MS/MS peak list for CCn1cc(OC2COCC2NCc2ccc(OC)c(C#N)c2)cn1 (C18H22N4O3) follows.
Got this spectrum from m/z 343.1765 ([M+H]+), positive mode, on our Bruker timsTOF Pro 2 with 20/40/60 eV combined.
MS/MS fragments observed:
```
- 77.039 [2] "C6H5+"
- 91.055 [21] "C7H7+"
- 117.058 [2] "C8H7N+"
- 118.065 [2] "C8H8N+"
- 119.050 [5] "C8H7O+"
- 146.061 [100] "C9H8NO+"
- 343.177 [9] "C18H23N4O3+"
```
CCS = 182.6
